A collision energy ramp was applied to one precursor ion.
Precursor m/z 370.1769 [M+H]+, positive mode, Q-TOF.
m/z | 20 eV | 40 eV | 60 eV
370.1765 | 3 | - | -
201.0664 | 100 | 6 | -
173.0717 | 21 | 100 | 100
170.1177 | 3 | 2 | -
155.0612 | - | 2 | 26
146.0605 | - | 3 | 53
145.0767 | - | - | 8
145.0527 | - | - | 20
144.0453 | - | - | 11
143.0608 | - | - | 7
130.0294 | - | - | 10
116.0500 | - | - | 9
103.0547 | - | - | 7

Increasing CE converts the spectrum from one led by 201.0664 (C11H9N2O2+) to one led by 173.0717 (C10H9N2O+).
What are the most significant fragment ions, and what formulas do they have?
201.0664 C11H9N2O2+, 173.0717 C10H9N2O+, 155.0612 C10H7N2+, 144.0453 C9H6NO+, 130.0294 C8H4NO+
Proposed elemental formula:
C20H23N3O4
2D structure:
c1cccc2c(C)nn(CC(=O)N3C(C(=O)O)CC4CCCCC43)c(=O)c12
